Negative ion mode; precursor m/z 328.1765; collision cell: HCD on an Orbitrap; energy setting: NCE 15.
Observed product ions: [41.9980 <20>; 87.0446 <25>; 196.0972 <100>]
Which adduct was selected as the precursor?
[M-H]-
Suggest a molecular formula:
C16H27NO6
Fragment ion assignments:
196.0972 C10H14NO3-, 87.0446 C4H7O2-, 41.9980 CNO-
Class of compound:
Organic acids and derivatives > Carboxylic acids and derivatives > Amino acids, peptides, and analogues
Substance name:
Gabapentin enacarbil
Enter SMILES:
O=C(OC(C)OC(=O)NCC1(CC(=O)O)CCCCC1)C(C)C
